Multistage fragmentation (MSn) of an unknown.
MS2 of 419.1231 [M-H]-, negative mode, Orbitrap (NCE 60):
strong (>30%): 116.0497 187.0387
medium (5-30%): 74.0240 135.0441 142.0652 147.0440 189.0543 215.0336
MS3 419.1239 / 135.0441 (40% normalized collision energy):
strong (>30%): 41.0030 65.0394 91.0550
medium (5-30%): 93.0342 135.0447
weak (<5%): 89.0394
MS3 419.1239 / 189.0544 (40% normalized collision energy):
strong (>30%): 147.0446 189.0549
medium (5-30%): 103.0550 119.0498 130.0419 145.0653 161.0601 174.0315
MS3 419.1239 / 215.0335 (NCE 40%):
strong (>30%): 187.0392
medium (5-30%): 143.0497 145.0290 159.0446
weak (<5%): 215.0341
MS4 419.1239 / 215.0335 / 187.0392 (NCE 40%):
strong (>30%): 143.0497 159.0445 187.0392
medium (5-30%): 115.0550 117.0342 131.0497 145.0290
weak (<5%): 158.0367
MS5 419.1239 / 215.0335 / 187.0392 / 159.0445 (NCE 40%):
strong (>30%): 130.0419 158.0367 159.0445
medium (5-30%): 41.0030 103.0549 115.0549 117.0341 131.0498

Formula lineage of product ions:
C23H19N2O6-, minus C15H12N2O4 gives C8H7O2-
C23H19N2O6-, minus C12H10N2O3 gives C11H9O3-
C23H19N2O6-, minus C11H12N2O2 gives C12H7O4-, minus CO gives C11H7O3-, minus CO gives C10H7O2-
Composition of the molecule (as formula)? C23H20N2O6
State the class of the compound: Organic acids and derivatives / Carboxylic acids and derivatives
Molecular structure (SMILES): Cc1c(CC(=O)NC(Cc2c[nH]c3ccccc23)C(=O)O)c(=O)oc2cc(O)ccc12
Compound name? EiM07-20340
